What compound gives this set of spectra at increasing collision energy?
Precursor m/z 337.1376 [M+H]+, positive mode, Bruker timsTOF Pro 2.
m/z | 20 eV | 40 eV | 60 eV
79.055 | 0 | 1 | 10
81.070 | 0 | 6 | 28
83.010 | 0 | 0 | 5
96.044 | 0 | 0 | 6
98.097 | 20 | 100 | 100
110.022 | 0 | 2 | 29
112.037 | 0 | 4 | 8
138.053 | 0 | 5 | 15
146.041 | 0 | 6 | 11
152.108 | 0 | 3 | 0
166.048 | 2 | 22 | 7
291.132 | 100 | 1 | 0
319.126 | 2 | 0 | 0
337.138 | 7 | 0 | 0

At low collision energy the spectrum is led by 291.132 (C13H18F3N2O2+); at high energy, 98.097 (C6H12N+) takes over.
Which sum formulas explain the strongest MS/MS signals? 291.132 C13H18F3N2O2+; 166.048 C6H7F3NO+; 146.041 C6H6F2NO+; 138.053 C5H7F3N+; 110.022 C3H3F3N+; 98.097 C6H12N+; 81.070 C6H9+
What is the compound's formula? C14H19F3N2O4
Candidate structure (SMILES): O=C(NC1(C(=O)O)CCCCC1)C1CC(=O)N(CC(F)(F)F)C1
